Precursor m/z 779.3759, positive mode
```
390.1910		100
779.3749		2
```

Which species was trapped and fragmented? [2M+H]+
Suggest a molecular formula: C21H27NO6
Which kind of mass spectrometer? Bruker timsTOF Pro 2
Energy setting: 20 eV
CCS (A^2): 259.6
